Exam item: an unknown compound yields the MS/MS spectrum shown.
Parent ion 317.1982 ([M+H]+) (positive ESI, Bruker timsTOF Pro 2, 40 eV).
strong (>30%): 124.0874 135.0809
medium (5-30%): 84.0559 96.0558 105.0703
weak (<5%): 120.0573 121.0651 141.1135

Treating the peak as [M+H]+ leaves a neutral of 317.1982 - 1.0073 = 316.1909 Da.
Of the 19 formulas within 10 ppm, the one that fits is C17H24N4O2 (+3.2 ppm, RDBE 8).
Annotated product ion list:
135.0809 C9H11O+, loss of C8H14N4O
124.0874 C6H10N3+, loss of C11H15NO2
121.0651 C8H9O+, loss of C9H16N4O
105.0703 C8H9+, loss of C9H16N4O2
96.0558 C4H6N3+, loss of C13H19NO2
84.0559 C3H6N3+, loss of C14H19NO2
Bond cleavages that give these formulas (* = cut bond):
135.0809 *C(C)c1cccc(OC)c1
124.0874 *C(CC)c1nc(C)n[nH]1
105.0703 *c1cccc(C(*)C)c1
96.0558 *C(*)c1nc(C)n[nH]1
With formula C17H24N4O2, the structure that explains the spectrum is CCC(NC(=O)CC(C)c1cccc(OC)c1)c1nc(C)n[nH]1.
